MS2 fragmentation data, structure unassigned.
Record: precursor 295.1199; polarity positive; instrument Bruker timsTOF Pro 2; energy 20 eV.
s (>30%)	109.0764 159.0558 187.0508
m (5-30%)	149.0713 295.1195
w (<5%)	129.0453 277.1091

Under [M+H]+, neutral M equals 295.1199 - 1.0073 = 294.1126 Da.
Mass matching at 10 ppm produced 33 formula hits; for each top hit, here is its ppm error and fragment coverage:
C13H15FN4O3 -0.7 ppm, 98%
C14H19N2O3P -2.4 ppm, 98%
C16H14N4O2 +3.2 ppm, 100%
Preferred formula C16H14N4O2 -- +3.2 ppm, RDBE 12, strongest fragment support.
Can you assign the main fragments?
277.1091 C16H13N4O+, loss of water (H2O)
187.0508 C10H7N2O2+, loss of C6H8N2
159.0558 C9H7N2O+, loss of C7H8N2O
149.0713 C8H9N2O+, loss of C8H6N2O
109.0764 C6H9N2+, loss of C10H6N2O2
Hence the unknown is Cc1cccc(NC(=O)Cn2c(=O)cnc3ccccc32)n1, corresponding to C16H14N4O2.
